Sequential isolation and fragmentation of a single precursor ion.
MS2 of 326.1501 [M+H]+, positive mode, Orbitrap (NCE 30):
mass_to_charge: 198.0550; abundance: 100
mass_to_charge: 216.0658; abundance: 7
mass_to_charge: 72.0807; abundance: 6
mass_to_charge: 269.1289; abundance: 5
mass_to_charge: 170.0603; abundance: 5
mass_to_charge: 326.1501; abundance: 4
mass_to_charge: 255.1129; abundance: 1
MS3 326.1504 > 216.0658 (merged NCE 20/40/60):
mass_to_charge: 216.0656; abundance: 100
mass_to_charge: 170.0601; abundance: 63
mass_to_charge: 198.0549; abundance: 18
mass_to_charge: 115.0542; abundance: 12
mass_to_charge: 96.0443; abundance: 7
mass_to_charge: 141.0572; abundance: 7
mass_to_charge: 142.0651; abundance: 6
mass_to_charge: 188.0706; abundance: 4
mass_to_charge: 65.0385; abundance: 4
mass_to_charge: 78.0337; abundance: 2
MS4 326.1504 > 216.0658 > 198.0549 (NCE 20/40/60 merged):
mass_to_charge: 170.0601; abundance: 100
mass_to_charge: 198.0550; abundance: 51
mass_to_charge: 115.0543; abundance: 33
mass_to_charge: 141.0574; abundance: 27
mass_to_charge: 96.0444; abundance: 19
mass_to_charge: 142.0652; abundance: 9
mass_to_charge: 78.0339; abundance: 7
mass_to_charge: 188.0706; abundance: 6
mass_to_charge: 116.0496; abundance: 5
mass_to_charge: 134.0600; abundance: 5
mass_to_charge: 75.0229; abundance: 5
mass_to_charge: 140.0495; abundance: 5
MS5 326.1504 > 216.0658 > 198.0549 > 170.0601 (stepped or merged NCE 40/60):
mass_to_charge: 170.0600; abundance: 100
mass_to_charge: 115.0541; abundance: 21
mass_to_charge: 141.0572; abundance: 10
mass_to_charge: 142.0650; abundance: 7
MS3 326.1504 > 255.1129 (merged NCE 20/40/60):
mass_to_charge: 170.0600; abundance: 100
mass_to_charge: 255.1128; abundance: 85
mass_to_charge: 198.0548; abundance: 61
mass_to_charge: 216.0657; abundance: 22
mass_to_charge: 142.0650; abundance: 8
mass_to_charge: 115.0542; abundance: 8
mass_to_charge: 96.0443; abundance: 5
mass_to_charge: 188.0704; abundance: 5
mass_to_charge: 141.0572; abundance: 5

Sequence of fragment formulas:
C18H20N3O3+ -(C6H10N2)-> C12H10NO3+ -(H2O)-> C12H8NO2+ -(CO)-> C11H8NO+
C18H20N3O3+ -(C3H5NO)-> C15H15N2O2+
{"formula": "C18H19N3O3", "smiles": "CC1CN(C(=O)c2cccc(Oc3ccccn3)c2)CC(=O)N1C"}
